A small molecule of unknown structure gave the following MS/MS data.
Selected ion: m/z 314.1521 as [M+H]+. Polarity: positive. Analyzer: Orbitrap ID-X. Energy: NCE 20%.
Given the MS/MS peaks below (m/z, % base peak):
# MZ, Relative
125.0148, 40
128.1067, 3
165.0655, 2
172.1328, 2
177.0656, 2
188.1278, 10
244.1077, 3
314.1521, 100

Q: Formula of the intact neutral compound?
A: C16H24ClNO3
Q: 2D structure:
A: CC1CN(CC(O)COCc2ccc(Cl)cc2)CC(C)O1
Q: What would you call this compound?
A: 1-[(4-chlorophenyl)methoxy]-3-(2,6-dimethylmorpholin-4-yl)propan-2-ol
